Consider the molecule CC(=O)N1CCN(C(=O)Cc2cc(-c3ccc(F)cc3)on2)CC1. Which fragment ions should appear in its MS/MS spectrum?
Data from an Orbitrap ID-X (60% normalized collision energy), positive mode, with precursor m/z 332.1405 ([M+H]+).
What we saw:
peak_mz;I(rel);ion
44.0493;11;C2H6N+
68.9967;5;
70.0647;5;C4H8N+
86.0596;9;C4H8NO+
87.0912;100;C4H11N2+
109.0444;4;C7H6F+
112.0752;5;C6H10NO+
121.0444;13;
123.0236;41;
128.0491;8;C9H6N+
129.1018;6;C6H13N2O+
148.0553;28;C9H7FN+
149.0394;4;
176.0505;9;C10H7FNO+
194.0612;3;
204.0457;39;C11H7FNO2+
